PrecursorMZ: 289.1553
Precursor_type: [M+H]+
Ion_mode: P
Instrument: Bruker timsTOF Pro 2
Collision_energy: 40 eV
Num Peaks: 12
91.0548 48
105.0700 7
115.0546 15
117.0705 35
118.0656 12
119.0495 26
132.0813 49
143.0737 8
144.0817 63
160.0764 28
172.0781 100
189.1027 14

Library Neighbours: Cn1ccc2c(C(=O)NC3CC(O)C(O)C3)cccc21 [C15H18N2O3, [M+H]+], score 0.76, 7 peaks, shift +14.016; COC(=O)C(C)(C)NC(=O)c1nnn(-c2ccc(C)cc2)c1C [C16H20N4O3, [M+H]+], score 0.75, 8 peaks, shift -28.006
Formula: C16H20N2O3
Fragments: 189.1027 C11H13N2O+, 172.0781 C11H10NO+, 160.0764 C10H10NO+, 144.0817 C10H10N+, 143.0737 C10H9N+, 132.0813 C9H10N+, 118.0656 C8H8N+, 91.0548 C7H7+
Smiles: Cc1ccc(-c2cc(CNC(C)(C)CC(=O)O)on2)cc1
